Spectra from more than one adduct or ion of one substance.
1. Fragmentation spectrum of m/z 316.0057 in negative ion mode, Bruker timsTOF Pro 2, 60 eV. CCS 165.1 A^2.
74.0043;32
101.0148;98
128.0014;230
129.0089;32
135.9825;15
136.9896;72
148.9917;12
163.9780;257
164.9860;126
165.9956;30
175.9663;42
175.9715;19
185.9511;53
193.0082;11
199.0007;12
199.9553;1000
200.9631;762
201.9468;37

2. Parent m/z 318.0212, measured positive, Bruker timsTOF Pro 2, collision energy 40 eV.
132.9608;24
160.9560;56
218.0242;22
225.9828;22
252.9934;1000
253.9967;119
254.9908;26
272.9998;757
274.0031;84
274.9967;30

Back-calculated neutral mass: 317.0130 from 316.0057 as [M-H]-; 317.0139 from 318.0212 as [M+H]+.
Question: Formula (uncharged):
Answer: C12H10Cl2FN3O2
Question: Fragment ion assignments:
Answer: from the [M-H]- precursor, 200.9631 C7H3Cl2N2O-, 199.9553 C7H2Cl2N2O-, 185.9511 C7H2Cl2NO-, 164.9860 C7H2ClN2O-, 136.9896 C6H2ClN2-
Question: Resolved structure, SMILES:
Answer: NC(=O)C1CC(F)CN1c1nc2cc(Cl)cc(Cl)c2o1
Question: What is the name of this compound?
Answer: (2S,4R)-1-(5,7-dichloro-1,3-benzoxazol-2-yl)-4-fluoropyrrolidine-2-carboxamide
